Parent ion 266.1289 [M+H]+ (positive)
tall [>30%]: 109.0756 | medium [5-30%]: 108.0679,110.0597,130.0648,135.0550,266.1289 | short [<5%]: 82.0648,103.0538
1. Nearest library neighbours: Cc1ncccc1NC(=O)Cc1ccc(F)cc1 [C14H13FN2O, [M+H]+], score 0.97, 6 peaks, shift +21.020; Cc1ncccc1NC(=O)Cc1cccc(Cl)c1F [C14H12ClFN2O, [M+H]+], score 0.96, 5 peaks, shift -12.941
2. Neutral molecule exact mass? 265.1215
3. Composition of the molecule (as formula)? C16H15N3O
4. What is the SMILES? Cc1ccncc1NC(=O)C(C)c1cccc(C#N)c1
5. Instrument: Orbitrap ID-X
6. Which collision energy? 45% (normalized)
